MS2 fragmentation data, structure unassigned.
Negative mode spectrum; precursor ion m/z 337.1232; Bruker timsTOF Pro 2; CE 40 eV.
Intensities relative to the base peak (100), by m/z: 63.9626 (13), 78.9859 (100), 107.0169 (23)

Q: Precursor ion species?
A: [M-H]-
Q: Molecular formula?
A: C16H22N2O4S
Q: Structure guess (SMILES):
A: CCS(=O)(=O)CC(=O)NC1CCN(C(=O)c2ccccc2)CC1
